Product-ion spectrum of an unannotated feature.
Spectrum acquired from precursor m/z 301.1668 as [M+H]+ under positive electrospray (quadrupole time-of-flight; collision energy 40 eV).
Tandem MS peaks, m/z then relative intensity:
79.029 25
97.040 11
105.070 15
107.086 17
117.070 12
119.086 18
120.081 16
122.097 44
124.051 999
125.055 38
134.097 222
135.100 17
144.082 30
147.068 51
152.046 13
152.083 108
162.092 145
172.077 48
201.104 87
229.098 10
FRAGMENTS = 162.092 C10H12NO+, 134.097 C9H12N+, 124.051 C5H6N3O+
FORMULA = C16H20N4O2
RDBE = 9
GROUPS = amide, aniline nitrogen, benzene ring, pyrimidine
SMILES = CCOc1cc(NCC(=O)Nc2c(C)cccc2C)ncn1
